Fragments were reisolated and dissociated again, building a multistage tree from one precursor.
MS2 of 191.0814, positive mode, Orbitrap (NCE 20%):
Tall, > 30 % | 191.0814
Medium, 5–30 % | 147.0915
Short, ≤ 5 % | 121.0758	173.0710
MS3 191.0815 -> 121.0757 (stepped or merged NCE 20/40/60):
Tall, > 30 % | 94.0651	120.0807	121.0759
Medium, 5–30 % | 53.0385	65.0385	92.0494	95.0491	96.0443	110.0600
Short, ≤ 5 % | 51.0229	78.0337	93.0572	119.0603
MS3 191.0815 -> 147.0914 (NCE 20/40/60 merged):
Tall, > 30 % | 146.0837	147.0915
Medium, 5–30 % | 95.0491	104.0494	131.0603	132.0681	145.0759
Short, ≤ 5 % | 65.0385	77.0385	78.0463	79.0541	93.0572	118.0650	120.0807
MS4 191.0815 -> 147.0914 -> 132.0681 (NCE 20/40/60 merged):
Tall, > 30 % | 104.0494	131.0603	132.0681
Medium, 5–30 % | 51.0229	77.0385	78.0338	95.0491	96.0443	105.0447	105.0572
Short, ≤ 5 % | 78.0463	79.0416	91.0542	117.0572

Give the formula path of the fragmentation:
C10H11N2O2+ -(CO2)-> C9H11N2+ -(CH3)-> C8H8N2+
1. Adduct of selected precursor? [M+H]+
2. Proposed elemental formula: C10H10N2O2
3. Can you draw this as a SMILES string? c1(C(=O)O)c(C)nn2c(C)cccc12
